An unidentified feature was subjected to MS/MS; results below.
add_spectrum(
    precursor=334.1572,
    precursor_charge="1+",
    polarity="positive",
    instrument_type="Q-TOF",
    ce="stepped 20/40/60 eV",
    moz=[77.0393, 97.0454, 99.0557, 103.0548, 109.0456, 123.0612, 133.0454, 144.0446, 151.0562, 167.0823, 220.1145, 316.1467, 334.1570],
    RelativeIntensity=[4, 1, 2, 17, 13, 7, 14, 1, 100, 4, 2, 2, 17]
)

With [M+H]+ as the ion type, we get M = 334.1572 - 1.0073 = 333.1499.
Of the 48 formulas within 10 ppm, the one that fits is C17H20FN3O3 (+3.2 ppm, RDBE 9).
Assigned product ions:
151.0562 C9H8FO+, loss of C8H13N3O2
133.0454 C9H6F+, loss of C8H15N3O3
123.0612 C8H8F+, loss of C9H13N3O3
109.0456 C7H6F+, loss of C10H15N3O3; fluorobenzyl
Rough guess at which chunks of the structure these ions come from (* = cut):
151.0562 *C(=O)c1cc(F)ccc1CC
123.0612 *c1cc(F)ccc1CC
109.0456 *Cc1ccc(F)cc1*
These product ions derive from CCc1ccc(F)cc1C(=O)NC1COCC1Oc1cnn(C)c1, molecular formula C17H20FN3O3.
